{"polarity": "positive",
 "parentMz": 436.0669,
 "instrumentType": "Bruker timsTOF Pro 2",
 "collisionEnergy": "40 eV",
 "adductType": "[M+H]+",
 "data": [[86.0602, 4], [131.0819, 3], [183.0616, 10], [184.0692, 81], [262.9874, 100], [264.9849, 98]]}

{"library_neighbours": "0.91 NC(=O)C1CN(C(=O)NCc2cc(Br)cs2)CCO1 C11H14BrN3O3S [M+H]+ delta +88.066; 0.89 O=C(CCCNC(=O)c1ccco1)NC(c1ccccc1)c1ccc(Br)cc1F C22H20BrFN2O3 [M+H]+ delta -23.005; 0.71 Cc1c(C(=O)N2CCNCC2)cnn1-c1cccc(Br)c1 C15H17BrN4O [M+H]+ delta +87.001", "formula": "C19H19BrFN3O3", "smiles": "NC(=O)C1CN(C(=O)NC(c2ccccc2)c2ccc(Br)cc2F)CCO1"}
